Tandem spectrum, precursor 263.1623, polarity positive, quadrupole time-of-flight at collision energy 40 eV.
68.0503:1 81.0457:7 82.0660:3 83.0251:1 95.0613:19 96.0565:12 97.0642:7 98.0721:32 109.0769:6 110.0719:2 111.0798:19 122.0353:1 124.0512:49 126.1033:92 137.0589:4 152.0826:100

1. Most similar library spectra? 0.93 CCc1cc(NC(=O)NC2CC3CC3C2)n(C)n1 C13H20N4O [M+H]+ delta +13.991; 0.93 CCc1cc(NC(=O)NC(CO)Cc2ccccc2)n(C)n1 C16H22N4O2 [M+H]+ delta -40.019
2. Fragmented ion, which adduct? [M+H]+
3. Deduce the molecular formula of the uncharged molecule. C12H18N6O
4. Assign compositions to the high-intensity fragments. 152.0826 C7H10N3O+; 126.1033 C6H12N3+; 124.0512 C5H6N3O+
5. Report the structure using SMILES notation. N(C(=O)NCc1c[nH]nc1C)c1cc(CC)nn1C
